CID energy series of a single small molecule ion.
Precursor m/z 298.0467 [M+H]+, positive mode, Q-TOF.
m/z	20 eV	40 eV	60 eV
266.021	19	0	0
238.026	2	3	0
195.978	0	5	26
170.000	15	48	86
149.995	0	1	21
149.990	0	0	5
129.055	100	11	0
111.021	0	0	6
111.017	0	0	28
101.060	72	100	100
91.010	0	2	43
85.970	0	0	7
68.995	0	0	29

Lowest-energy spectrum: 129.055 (C6H9O3+) on top. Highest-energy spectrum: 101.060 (C5H9O2+) on top.
Key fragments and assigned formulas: 266.021 C8H7F3N3O2S+; 195.978 C4HF3N3OS+; 129.055 C6H9O3+; 101.060 C5H9O2+; 68.995 CF3+
Predicted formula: C9H10F3N3O3S
Name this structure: methyl 4-{[5-(trifluoromethyl)-1,3,4-thiadiazol-2-yl]carbamoyl}butanoate
Propose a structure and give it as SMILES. n1nc(NC(=O)CCCC(=O)OC)sc1C(F)(F)F
